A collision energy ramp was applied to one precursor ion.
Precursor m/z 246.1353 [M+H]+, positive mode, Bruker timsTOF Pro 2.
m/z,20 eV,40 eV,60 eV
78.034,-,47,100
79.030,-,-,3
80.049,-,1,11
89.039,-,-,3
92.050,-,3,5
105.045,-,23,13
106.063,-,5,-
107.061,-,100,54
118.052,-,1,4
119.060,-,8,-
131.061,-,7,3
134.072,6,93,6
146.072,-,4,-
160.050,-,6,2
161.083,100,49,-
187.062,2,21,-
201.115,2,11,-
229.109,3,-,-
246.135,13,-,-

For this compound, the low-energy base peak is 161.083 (C8H9N4+) and the high-energy base peak is 78.034 (C5H4N+).
{"fragments": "201.115 C11H13N4+, 187.062 C9H7N4O+, 161.083 C8H9N4+, 134.072 C7H8N3+, 80.049 C5H6N+, 78.034 C5H4N+", "formula": "C12H15N5O", "smiles": "CCC(N)C(=O)Nc1cnn(-c2ccccn2)c1"}
